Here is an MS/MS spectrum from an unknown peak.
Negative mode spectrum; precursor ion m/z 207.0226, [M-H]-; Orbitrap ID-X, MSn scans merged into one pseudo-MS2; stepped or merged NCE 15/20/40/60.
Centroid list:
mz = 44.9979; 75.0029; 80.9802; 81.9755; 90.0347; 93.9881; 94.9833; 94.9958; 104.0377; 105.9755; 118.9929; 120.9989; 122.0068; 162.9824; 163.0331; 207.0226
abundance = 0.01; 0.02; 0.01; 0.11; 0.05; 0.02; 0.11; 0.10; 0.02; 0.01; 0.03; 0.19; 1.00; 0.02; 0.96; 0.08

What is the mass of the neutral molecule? 208.0306. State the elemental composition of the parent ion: C9H7N2O2S-. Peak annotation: 163.0331 C8H7N2S-, 81.9755 C3NS-. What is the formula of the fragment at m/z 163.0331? C8H7N2S-. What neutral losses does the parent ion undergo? CO2 (carbon dioxide) to 163.0331. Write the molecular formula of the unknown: C9H8N2O2S. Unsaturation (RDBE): 7. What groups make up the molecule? carboxylic acid, thiazole. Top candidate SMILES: c1(-c2c[nH]cc2C(=O)O)csc(C)n1.
